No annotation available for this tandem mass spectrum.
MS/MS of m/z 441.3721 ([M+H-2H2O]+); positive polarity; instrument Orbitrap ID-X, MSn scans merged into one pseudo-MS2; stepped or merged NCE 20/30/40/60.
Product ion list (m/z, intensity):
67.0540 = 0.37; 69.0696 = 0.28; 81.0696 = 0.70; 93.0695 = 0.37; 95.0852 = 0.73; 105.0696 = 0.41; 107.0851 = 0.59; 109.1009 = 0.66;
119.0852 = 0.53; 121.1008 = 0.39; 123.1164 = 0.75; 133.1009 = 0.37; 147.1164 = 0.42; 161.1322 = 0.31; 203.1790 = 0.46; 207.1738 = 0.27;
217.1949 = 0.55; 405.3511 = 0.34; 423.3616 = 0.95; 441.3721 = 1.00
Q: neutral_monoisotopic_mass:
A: 476.3866
Q: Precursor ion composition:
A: C30H49O2+
Q: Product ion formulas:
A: 423.3616 C30H47O+; 123.1164 C9H15+; 109.1009 C8H13+; 95.0852 C7H11+; 81.0696 C6H9+
Q: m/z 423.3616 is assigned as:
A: C30H47O+
Q: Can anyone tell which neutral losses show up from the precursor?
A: H2O (water) to 423.3616
Q: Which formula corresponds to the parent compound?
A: C30H52O4
Q: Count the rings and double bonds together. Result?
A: 5
Q: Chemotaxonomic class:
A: Prenol lipids / Triterpenoids
Q: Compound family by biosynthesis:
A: Terpenoids / Triterpenoids / Dammarane and Protostane triterpenoids
Q: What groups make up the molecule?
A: alcohol; steroid-type tetracycle; prenyl
Q: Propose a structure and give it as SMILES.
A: C1CC2(C)C(C(O)CC3(C)C2CC(O)C2C(C(C)(O)CCC=C(C)C)CCC23C)C(C)(C)C1O
Q: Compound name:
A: Protopanaxatriol
Q: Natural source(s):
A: Panax ginseng
